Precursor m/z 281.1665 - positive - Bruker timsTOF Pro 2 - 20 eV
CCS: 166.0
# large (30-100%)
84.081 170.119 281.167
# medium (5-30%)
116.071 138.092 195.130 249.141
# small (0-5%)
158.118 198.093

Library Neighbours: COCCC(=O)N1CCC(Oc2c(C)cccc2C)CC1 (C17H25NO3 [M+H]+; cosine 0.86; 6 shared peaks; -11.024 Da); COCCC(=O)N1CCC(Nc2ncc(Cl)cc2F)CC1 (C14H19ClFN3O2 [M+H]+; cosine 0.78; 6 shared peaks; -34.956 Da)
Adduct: [M+H]+
Neutral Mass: 280.1587
Candidate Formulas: C16H25O2P (0.0 ppm), C15H21FN2O2 (+1.8 ppm), C12H22F2N2O3 (-2.2 ppm), C13H26FO3P (-4.1 ppm), C14H26ClFO2 (-4.7 ppm); 12 CHNOPSFCl formulas within 10 ppm
Formula: C15H21FN2O2
Precursor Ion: C15H22FN2O2+
Rdbe: 6
Smiles: C1CN(C(=O)CCOC)CCC1Nc1ccccc1F
Name: 1-{4-[(2-fluorophenyl)amino]piperidin-1-yl}-3-methoxypropan-1-one
